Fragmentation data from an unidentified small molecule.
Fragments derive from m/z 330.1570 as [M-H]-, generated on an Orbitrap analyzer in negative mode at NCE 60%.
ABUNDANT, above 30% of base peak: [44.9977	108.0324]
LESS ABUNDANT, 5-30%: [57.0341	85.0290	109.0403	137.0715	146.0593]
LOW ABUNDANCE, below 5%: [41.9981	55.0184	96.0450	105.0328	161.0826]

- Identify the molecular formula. C16H21N5O3
- Can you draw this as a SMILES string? Cc1nn(C)c2ncc(NC(=O)N3CCOC4(CCOC4)C3)cc12
